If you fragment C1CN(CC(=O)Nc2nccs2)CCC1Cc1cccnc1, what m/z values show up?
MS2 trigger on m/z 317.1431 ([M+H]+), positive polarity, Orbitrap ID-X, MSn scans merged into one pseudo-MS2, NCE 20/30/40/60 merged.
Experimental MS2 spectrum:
s 30-100%: 189.1387
m 5-30%: 44.0494 65.0385 70.0650 92.0494 117.0573 130.0651 146.0964 317.1432
w 0-5%: 42.0338 82.0651 93.0573 96.0807 118.0650 131.0729
